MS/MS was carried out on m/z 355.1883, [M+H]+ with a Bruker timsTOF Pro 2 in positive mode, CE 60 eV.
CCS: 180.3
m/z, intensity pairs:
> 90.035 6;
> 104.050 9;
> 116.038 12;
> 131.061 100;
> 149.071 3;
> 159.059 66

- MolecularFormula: C18H22N6O2
- Annotation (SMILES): CCn1c(C2CCN(C(=O)c3ccc4c(c3)ncn4C)CC2)n[nH]c1=O
